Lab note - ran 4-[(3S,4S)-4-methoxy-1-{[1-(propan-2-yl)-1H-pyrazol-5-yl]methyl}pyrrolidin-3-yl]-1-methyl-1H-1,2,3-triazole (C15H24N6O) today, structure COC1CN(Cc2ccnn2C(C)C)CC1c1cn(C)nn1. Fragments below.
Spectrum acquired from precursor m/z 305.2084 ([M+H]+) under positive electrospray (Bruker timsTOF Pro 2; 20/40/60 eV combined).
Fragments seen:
81.046		100
121.078		2
123.092		95
125.109		4
181.109		11
263.162		7
305.209		82
